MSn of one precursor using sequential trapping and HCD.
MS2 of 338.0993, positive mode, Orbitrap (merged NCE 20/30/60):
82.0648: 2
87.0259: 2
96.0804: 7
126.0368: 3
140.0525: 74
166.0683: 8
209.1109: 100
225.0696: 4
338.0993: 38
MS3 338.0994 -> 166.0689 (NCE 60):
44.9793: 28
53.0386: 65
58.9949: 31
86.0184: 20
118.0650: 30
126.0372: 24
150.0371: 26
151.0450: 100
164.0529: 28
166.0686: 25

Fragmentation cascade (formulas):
C15H20N3O2S2+ -(C6H8N2O2S)-> C9H12NS+
adduct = [M+H]+
formula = C15H19N3O2S2
smiles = Cc1nc(C2CCCN(Cc3nc(C(=O)O)cs3)C2)sc1C
